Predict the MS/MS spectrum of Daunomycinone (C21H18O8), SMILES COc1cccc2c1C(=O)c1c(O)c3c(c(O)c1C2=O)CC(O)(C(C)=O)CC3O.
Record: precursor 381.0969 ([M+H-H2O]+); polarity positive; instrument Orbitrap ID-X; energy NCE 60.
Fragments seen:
<pre>
43.018 (97) (C2H3O+)
121.064 (122) (C8H9O+)
135.044 (135) (C8H7O2+)
173.023 (224) (C10H5O3+)
217.014 (41) (C11H5O5+)
218.021 (123) (C11H6O5+)
233.045 (104) (C12H9O5+)
247.076 (84)
260.047 (39) (C17H8O3+)
275.071 (37) (C18H11O3+)
277.049 (41) (C17H9O4+)
289.051 (43) (C18H9O4+)
305.045 (121) (C18H9O5+)
306.053 (999) (C18H10O5+)
321.076 (101) (C19H13O5+)
333.040 (129) (C19H9O6+)
348.062 (81) (C20H12O6+)
</pre>
